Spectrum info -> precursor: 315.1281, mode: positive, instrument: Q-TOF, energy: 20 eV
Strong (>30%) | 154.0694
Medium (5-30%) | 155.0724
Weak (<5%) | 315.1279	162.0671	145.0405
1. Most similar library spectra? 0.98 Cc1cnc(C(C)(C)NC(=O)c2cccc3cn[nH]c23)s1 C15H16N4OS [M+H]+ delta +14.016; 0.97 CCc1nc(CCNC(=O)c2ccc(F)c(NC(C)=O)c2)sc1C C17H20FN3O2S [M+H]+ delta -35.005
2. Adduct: [M+H]+
3. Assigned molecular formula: C16H18N4OS
4. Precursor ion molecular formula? C16H19N4OS+
5. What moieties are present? amide; benzene ring; pyrazole; thiazole
6. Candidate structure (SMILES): Cc1nc(C(C)(C)NC(=O)c2cccc3cn[nH]c23)sc1C
